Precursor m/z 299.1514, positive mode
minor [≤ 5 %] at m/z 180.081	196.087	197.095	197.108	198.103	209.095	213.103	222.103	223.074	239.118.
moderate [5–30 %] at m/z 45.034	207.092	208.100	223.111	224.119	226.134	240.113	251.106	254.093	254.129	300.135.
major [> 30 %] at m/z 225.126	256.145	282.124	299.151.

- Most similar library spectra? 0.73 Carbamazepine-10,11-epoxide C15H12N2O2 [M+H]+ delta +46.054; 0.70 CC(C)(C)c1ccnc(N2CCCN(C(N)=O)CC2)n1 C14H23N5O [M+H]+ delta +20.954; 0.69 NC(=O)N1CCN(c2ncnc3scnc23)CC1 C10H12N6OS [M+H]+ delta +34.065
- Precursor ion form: [M+H]+
- Formulas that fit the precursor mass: C9H18N10S (+1.5 ppm), C10H20F2N4O4 (-3.8 ppm), C16H18N4O2 (+3.8 ppm), C8H23ClN8S (-4.6 ppm); 13 CHNOPSFCl formulas within 5 ppm
- Molecular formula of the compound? C16H18N4O2
- What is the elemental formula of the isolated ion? C16H19N4O2+
- Note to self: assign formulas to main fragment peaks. 282.124 C16H16N3O2+, 256.145 C15H18N3O+, 254.093 C14H12N3O2+
- Identify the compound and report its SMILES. c1nc2c(cc1-c1cncc(COC)c1)CCCN2C(N)=O
- Which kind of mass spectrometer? Orbitrap ID-X, MSn scans merged into one pseudo-MS2
- CE: NCE 20/30/40/60 merged
